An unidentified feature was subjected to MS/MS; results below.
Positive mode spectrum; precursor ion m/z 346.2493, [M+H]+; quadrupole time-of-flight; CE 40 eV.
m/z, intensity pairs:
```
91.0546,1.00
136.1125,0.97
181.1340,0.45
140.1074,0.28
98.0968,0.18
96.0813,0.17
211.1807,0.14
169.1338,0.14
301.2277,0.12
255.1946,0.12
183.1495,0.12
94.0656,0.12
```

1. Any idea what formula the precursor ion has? C20H32N3O2+
2. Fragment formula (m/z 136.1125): C9H14N+
3. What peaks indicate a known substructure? 91.0546 = benzyl/tropylium
4. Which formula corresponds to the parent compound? C20H31N3O2
5. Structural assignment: CCC(C(N)=O)N1CCC2(CC1)CN(Cc1ccccc1)CC(C)O2
